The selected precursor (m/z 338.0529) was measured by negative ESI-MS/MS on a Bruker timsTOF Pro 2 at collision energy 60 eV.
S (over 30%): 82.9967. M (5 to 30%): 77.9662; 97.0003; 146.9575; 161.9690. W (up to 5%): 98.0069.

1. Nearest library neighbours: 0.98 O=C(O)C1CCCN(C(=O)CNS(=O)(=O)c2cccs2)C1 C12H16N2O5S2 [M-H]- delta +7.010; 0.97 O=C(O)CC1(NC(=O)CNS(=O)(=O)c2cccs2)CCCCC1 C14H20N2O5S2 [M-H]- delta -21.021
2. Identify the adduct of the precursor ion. [M-H]-
3. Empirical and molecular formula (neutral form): C15H17NO4S2
4. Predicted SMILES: Cc1cc(C)cc(CC(NS(=O)(=O)c2ccsc2)C(=O)O)c1
5. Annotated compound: 3-(3,5-dimethylphenyl)-2-(thiophene-3-sulfonamido)propanoic acid
